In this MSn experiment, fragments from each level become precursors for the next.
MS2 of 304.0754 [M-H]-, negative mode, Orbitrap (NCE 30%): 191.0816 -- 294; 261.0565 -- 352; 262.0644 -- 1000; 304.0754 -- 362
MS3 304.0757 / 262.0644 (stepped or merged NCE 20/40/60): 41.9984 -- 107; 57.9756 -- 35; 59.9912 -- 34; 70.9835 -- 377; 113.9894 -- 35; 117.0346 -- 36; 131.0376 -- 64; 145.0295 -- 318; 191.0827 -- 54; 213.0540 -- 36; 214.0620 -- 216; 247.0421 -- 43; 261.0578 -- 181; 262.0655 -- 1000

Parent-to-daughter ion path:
C14H14N3O3S-, minus C2H2O gives C12H12N3O2S-
{"formula": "C14H15N3O3S", "smiles": "O=C(CSc1ccc(-c2ccco2)nn1)N1CCOCC1"}
